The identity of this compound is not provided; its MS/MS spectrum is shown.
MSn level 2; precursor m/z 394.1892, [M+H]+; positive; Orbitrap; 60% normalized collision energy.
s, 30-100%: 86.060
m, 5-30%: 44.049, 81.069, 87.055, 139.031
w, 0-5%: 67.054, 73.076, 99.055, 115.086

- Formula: C20H28ClN3O3
- Functional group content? amide, urea, benzene ring, aryl chloride
- Structure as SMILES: c1cc(Cl)ccc1CCNC(=O)N1CCN(C(C)=O)C2(CCOCC2)CC1
